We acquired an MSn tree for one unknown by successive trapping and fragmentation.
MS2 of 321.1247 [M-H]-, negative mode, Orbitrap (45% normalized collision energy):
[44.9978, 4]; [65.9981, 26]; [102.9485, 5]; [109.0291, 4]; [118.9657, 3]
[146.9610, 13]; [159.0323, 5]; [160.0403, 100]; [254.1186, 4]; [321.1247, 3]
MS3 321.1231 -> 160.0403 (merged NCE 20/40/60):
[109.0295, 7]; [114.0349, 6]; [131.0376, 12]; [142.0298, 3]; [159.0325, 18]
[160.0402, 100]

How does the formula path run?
C19H17N2O3- -(C10H11NO)-> C9H6NO2-
So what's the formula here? C19H18N2O3. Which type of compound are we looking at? Phenylpropanoids and polyketides > Cinnamic acids and derivatives > Hydroxycinnamic acids and derivatives. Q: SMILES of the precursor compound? N#CC(=Cc1ccc(O)c(O)c1)C(=O)NCCCc1ccccc1. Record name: TYRPHOSTIN AG 555.
